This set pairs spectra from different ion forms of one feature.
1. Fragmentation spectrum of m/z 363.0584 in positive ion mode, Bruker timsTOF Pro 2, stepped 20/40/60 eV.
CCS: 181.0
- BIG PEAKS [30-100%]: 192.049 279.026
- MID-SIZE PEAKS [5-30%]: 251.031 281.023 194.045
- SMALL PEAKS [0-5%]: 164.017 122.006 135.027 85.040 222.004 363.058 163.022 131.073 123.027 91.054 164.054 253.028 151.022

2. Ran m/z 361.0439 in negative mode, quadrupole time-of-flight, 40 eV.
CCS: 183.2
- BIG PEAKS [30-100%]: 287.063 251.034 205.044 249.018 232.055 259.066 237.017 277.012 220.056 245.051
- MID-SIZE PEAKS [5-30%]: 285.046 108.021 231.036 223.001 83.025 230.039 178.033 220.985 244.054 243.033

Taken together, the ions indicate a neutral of 362.0511 from 363.0584 as [M+H]+; 362.0512 from 361.0439 as [M-H]-.
1. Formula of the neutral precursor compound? C15H14N4O3S2
2. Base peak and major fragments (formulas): from the [M-H]- precursor, 277.012 C12H9N2O2S2-; 251.034 C11H11N2OS2-; 249.018 C11H9N2OS2-; 237.017 C10H9N2OS2-; 205.044 C10H9N2OS-
3. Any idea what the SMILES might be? O=C(CSc1nc2sc3c(c2c(=O)[nH]1)CCCC3)Nc1ccon1
